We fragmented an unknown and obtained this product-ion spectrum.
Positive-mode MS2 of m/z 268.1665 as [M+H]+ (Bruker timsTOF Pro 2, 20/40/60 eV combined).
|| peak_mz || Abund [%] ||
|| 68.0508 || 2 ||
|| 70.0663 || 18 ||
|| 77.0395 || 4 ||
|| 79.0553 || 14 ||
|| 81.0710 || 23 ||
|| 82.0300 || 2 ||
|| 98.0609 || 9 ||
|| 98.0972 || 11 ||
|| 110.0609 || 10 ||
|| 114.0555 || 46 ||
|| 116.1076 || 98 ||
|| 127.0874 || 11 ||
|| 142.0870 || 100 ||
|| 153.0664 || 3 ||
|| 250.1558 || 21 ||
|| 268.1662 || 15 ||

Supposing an [M+H]+ ion, M works out to 268.1665 - 1.0073 = 267.1592 Da.
Against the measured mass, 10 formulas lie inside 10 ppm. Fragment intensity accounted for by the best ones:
C10H22FN3O4 -0.8 ppm, 45%
C13H21N3O3 +3.5 ppm, 100%
C8H22ClN7O +6.7 ppm, 41%
C7H22N7O2P +7.4 ppm, 91%
Final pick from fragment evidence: C13H21N3O3, at +3.5 ppm, RDBE 5.
Product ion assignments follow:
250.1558 C13H20N3O2+, loss of water (H2O)
142.0870 C7H12NO2+, loss of C6H10N2O
127.0874 C6H11N2O+, loss of C7H11NO2
116.1076 C6H14NO+, loss of C7H8N2O2
114.0555 C5H8NO2+, loss of C8H14N2O
98.0972 C6H12N+, loss of C7H10N2O3
81.0710 C6H9+, loss of C7H13N3O3
79.0553 C6H7+, loss of C7H15N3O3
70.0663 C4H8N+, loss of C9H14N2O3; pyrrolinium (proline/pyrrolidine immonium)
Structural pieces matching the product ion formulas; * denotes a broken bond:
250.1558 *CCC1CCCN1C(=O)NCCc1cc(C)no1
142.0870 *C(=O)N1CCCC1CCO
127.0874 *NCCc1cc(C)no1
116.1076 *N1CCCC1CCO
This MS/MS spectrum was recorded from OCCC1CCCN1C(=O)NCCc1cc(C)no1, which has the formula C13H21N3O3.
Without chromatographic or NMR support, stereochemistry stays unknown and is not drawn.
